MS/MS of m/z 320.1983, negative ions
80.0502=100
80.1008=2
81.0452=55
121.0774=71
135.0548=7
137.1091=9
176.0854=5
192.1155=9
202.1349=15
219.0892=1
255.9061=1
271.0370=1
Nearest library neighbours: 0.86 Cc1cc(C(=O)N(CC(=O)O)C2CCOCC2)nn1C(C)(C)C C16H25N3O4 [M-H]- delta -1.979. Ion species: [M-H]-. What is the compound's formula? C17H27N3O3. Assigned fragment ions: 121.0774 C7H9N2-, 81.0452 C4H5N2-, 80.0502 C5H6N-. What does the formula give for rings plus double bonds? 6. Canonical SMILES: C(CC(=O)O)C1CCCCN1C(=O)c1cc(C)n(C(C)(C)C)n1. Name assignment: 3-[1-(1-tert-butyl-5-methyl-1H-pyrazole-3-carbonyl)piperidin-2-yl]propanoic acid. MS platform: Bruker timsTOF Pro 2. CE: 60 eV. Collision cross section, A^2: 189.5.
